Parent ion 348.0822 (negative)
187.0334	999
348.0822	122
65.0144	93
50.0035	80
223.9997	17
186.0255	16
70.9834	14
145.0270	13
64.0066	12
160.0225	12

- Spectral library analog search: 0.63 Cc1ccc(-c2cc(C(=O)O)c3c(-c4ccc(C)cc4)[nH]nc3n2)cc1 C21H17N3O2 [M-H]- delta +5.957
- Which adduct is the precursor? [M-H]-
- Deduce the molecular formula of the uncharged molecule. C19H15N3O2S
- Main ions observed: 187.0334 C10H7N2S-, 65.0144 C3HN2-, 50.0035 C3N-
- Structure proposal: c12cccc(C)c1nc(N(Cc1ccccc1)C(=O)c1ccno1)s2
- Instrument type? Orbitrap ID-X, MSn scans merged into one pseudo-MS2
- Energy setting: NCE 20/40/45/60 merged
